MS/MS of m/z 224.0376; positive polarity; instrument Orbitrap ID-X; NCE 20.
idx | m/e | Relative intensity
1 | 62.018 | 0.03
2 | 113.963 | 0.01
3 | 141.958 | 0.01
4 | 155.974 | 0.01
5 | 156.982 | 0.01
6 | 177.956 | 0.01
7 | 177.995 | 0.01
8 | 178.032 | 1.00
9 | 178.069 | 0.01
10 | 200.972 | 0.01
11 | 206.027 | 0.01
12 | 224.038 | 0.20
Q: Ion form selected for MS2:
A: [M+H]+
Q: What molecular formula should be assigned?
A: C10H9NO3S
Q: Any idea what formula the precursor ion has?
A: C10H10NO3S+
Q: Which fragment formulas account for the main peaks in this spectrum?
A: 178.032 C9H8NOS+
Q: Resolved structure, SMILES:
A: Cc1ccc(-c2nc(CC(=O)O)cs2)o1
